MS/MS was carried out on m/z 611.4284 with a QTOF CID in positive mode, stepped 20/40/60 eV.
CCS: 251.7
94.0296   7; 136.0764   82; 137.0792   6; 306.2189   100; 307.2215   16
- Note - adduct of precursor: [2M+H]+
- Which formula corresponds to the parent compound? C17H27N3O2
- Major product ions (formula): 306.2189 C17H28N3O2+, 136.0764 C8H10NO+, 94.0296 C5H4NO+
- SMILES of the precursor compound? CC(C)n1cccc1C(=O)NC1CCC(=O)NC1C(C)(C)C
